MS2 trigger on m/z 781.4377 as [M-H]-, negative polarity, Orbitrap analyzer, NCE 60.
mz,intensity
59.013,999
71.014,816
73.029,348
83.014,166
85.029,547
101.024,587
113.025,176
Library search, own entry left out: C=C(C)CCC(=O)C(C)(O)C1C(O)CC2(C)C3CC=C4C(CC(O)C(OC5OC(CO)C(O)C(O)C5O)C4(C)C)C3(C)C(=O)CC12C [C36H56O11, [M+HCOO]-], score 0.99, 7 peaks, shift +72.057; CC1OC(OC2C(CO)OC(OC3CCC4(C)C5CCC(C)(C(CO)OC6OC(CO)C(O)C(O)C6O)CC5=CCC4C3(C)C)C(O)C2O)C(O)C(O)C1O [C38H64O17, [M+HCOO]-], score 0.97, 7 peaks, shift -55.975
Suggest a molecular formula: C41H66O14
Is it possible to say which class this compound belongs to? Steroidal glycosides
Proposed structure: CC(=CCCC(C)C1CC(O)C2(C)C3CCC4C(C)(C)C(OC5OCC(O)C(O)C5OC5OC(CO)C(O)C(O)C5O)CCC45CC35CC(O)C12C)C(=O)O
